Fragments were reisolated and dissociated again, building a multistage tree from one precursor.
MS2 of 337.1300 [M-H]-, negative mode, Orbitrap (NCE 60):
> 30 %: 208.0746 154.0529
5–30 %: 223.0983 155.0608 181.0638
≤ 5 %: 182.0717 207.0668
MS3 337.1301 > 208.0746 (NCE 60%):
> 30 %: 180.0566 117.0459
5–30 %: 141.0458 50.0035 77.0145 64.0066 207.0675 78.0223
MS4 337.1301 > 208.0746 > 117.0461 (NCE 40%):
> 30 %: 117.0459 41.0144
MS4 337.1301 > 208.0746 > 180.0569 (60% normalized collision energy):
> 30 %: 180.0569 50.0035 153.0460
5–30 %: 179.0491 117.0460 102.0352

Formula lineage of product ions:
C18H17N4O3- -(C6H9O3)-> C12H8N4- -(C5H3N2)-> C7H5N2-
C18H17N4O3- -(C6H9O3)-> C12H8N4- -(CH2N)-> C11H6N3-
formula: C18H18N4O3
smiles: Cc1nn(-c2ccccc2)c2ncc(NC(=O)C3(O)CCOC3)cc12
